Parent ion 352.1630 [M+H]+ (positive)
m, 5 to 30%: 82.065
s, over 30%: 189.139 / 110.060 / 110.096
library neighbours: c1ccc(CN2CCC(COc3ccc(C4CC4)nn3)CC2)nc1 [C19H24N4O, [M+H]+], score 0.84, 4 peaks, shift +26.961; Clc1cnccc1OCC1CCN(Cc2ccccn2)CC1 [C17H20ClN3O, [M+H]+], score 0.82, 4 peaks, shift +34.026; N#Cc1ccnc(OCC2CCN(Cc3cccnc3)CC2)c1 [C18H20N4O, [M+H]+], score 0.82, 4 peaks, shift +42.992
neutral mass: 351.1558
formula: C18H20F3N3O
name: 2-({1-[(pyridin-2-yl)methyl]piperidin-4-yl}methoxy)-6-(trifluoromethyl)pyridine
smiles: FC(F)(F)c1cccc(OCC2CCN(Cc3ccccn3)CC2)n1
instrument: Orbitrap ID-X
collision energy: NCE 60
